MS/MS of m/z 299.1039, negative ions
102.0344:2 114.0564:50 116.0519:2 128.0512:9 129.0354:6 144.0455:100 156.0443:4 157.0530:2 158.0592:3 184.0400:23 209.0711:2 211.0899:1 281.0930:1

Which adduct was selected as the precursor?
[M-H]-
Formula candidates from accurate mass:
C16H16N2O4 (+0.6 ppm), C19H15F3 (-4.7 ppm), C8H21ClN6O2S (-7.8 ppm); 43 CHNOPSFCl formulas within 10 ppm
Molecular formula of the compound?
C16H16N2O4
Annotate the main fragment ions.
184.0400 C11H6NO2-, 144.0455 C9H6NO-, 114.0564 C5H8NO2-
Anyone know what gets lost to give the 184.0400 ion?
C5H9NO2
Which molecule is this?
1-[2-(4-oxo-1,4-dihydroquinolin-1-yl)acetyl]pyrrolidine-2-carboxylic acid
SMILES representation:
O=C(O)C1CCCN1C(=O)Cn1ccc(=O)c2ccccc21
Instrument:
Bruker timsTOF Pro 2
Which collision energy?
60 eV
Collision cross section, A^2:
171.2
